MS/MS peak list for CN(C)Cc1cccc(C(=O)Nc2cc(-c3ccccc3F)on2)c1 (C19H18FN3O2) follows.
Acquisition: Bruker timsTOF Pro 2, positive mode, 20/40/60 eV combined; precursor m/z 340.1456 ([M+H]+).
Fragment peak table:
above 30% of base peak: 265.0776 / 295.0883 / 340.1463
5-30%: 77.0393 / 104.0501 / 119.0497 / 132.0449 / 171.0560
Collision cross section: 178.2
